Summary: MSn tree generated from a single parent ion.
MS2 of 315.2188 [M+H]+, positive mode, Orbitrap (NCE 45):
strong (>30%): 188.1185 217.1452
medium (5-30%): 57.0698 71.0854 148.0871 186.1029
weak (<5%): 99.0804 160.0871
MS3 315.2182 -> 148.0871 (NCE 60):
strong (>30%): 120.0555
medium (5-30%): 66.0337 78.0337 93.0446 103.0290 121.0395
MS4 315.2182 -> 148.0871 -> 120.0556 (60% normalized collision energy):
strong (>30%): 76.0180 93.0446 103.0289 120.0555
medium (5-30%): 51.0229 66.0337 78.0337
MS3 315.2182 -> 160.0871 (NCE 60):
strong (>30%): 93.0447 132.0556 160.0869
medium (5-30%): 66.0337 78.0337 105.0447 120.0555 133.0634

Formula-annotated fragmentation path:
C18H27N4O+ -(C10H17NO)-> C8H10N3+ -(C2H4)-> C6H6N3+
C18H27N4O+ -(C9H17NO)-> C9H10N3+
1. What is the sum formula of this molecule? C18H26N4O
2. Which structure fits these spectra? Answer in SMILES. CCn1c(C2CCN(C(=O)CC(C)(C)C)C2)nc2cccnc21
3. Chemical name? 1-(3-{3-ETHYL-3H-IMIDAZO[4,5-B]PYRIDIN-2-YL}PYRROLIDIN-1-YL)-3,3-DIMETHYLBUTAN-1-ONE
